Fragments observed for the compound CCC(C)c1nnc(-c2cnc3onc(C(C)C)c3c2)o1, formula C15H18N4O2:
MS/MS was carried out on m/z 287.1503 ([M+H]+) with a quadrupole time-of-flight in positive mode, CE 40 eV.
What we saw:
MAJOR, above 30% of base peak: 147.020	106.041	161.047	133.052. MODERATE, 5-30%: 245.103	146.036	119.025	118.041	203.093	91.030	161.071	92.038	189.042	79.030	134.036	99.093.
Ion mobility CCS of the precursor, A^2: 175.3
